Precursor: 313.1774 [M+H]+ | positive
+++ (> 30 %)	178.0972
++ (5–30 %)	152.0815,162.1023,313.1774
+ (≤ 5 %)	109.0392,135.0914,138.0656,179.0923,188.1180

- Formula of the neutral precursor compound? C16H20N6O
- Total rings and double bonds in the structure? 10
- Output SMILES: COc1ccnc(N2CCN(c3cc(C4CC4)ncn3)CC2)n1
- Instrument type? Orbitrap ID-X
- Collision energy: NCE 45
